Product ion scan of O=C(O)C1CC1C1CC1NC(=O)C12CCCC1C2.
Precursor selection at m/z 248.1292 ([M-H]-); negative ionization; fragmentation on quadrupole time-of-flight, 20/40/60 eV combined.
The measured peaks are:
30-100% at m/z 204.1395 [C13H18NO-], 248.1302 [C14H18NO3-], 176.1082 [C11H14NO-], 124.0770 [C7H10NO-].
5-30% at m/z 150.0932 [C9H12NO-], 230.1188 [C14H16NO2-].
0-5% at m/z 149.0969 [C10H13O-], 177.1279 [C12H17O-].
CCS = 161.1
